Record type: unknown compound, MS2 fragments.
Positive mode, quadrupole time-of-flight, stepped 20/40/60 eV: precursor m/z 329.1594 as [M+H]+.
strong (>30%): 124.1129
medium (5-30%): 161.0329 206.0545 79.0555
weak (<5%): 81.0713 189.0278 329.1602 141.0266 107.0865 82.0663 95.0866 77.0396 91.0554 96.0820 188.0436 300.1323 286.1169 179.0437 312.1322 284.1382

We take [M+H]+, so the intact neutral weighs 329.1594 - 1.0073 = 328.1521 Da.
Elemental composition C15H19F3N4O (+3.1 ppm, RDBE 7), picked from 46 formulas within 10 ppm.
So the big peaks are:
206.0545 C7H7F3N3O+, loss of C8H13N
189.0278 C7H4F3N2O+, loss of C8H16N2
161.0329 C6H4F3N2+, loss of C9H16N2O
124.1129 C8H14N+, loss of C7H6F3N3O
81.0713 C6H9+, loss of C9H11F3N4O
Hence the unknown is Cc1cc(C(F)(F)F)nc(C(=O)NC2CCC3(CC2)CC3N)n1, corresponding to C15H19F3N4O.
